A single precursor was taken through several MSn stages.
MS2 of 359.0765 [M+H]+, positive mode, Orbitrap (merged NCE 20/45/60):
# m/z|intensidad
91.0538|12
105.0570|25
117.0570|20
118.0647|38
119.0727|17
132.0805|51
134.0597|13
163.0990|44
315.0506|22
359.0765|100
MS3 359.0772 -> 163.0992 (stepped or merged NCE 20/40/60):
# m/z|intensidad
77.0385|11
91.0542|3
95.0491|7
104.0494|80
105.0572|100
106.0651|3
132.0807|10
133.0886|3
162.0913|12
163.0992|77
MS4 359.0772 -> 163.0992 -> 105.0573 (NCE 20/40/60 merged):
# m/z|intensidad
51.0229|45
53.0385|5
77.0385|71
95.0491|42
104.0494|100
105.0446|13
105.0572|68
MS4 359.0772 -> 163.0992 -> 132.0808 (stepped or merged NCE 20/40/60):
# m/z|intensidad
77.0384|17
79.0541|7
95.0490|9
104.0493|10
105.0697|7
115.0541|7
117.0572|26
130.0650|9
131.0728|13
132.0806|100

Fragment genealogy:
C16H15ClF3N2O2+ -(C6H2ClF3NO)-> C10H13NO+ -(C3H6O)-> C7H7N+
C16H15ClF3N2O2+ -(C6H2ClF3NO)-> C10H13NO+ -(CH3O)-> C9H10N+
- Suggest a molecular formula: C16H14ClF3N2O2
- Structure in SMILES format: FC(F)(F)c1cnc(Oc2ccc(N3CCOCC3)cc2)c(Cl)c1
